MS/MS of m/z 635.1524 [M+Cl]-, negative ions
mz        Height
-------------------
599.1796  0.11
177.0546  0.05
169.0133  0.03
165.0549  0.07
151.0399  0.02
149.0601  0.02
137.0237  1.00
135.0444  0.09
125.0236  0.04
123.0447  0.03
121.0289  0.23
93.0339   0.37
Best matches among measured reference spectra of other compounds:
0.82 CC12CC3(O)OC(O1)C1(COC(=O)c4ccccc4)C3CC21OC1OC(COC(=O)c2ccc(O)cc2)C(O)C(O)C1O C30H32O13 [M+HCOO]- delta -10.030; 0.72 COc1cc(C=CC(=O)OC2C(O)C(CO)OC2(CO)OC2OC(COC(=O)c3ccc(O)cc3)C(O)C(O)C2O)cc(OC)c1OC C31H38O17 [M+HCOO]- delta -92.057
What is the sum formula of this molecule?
C30H32O13
Give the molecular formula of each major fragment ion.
165.0549 C9H9O3-, 137.0237 C7H5O3-, 135.0444 C8H7O2-, 121.0289 C7H5O2-, 93.0339 C6H5O-
Likely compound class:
Lipids and lipid-like molecules / Prenol lipids
Which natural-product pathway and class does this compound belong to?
Terpenoids > Monoterpenoids > Pinane monoterpenoids
Q: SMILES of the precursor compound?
CC12CC3(O)OC(O1)C1(COC(=O)c4ccc(O)cc4)C3CC21OC1OC(COC(=O)c2ccccc2)C(O)C(O)C1O
Name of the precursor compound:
Benzoyloxypaeoniflorin
MS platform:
Orbitrap ID-X, MSn scans merged into one pseudo-MS2
CE:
merged NCE 15/20/40/60
